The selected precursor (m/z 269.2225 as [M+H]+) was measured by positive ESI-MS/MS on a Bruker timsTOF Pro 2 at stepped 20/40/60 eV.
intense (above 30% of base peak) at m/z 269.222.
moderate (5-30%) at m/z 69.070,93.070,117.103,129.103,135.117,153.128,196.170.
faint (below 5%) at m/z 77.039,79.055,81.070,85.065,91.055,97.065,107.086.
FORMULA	C15H28N2O2
SMILES	CCNC(=O)CN(C)CC1(C2CCCCO2)CCC1
